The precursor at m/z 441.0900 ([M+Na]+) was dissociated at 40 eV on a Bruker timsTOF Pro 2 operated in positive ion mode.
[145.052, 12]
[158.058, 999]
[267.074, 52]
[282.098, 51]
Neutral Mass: 418.0999
Formula: C20H19FN2O5S
Groups: amide; methoxy; aniline nitrogen; sulfonamide; benzene ring; furan; aryl fluoride
Smiles: S(=O)(=O)(c1ccc(F)cc1)N(CC(=O)NCc1ccco1)c1ccccc1OC
